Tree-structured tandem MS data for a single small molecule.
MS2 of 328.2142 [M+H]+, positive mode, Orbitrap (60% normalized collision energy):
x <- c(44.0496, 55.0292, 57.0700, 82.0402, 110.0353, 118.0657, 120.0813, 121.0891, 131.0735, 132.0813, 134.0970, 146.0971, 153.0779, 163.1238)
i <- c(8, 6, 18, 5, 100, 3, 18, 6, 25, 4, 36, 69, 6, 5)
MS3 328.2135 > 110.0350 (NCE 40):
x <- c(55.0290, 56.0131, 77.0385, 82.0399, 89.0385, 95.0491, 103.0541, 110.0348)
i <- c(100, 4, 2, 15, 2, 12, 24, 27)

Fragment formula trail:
C18H26N5O+ -(C14H22N2)-> C4H4N3O+
FORMULA: C18H25N5O
SMILES: CN1CCN(C(=O)Nc2cnn(C(C)(C)C)c2)Cc2ccccc21
